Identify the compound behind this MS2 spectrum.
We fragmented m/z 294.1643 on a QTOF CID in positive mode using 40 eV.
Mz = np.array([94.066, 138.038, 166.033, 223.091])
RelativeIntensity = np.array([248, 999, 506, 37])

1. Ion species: [M+H]+
2. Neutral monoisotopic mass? 293.1562
3. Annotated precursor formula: C15H24N3OS+
4. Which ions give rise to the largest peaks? 223.091 C11H15N2OS+, 166.033 C8H8NOS+, 138.038 C7H8NS+, 94.066 C6H8N+
5. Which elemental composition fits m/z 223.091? C11H15N2OS+
6. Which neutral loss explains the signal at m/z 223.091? C4H9N
7. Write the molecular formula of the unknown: C15H23N3OS
8. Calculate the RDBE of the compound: 6
9. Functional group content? amide; secondary amine; piperazine; thiazole
10. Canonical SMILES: n1cc(C(=O)N2CC(C)NC(CC)C2)sc1CC1CC1
